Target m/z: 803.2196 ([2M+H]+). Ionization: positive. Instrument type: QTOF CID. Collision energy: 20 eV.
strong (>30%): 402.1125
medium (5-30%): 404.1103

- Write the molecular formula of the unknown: C19H19N3O5S
